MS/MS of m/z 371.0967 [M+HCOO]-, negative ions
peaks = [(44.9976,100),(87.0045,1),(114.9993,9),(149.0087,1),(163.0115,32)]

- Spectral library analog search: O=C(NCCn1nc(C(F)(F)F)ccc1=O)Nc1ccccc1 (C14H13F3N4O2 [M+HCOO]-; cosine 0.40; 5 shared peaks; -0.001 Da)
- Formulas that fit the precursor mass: C12H10N10O2 (-1.0 ppm), C14H13F3N4O2 (-1.7 ppm), C19H18O3S (+2.6 ppm), C11H22N2O5S2 (+4.5 ppm), C9H16F6N4S (-4.6 ppm); 33 CHNOPSFCl formulas within 5 ppm
- Formula: C14H13F3N4O2
- Substructures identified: amide, pyridine, trifluoromethyl
- Any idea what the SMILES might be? O=C(Cc1cccnc1)NCCn1nc(C(F)(F)F)ccc1=O
- Instrument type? Orbitrap ID-X
- Collision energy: 60% (normalized)
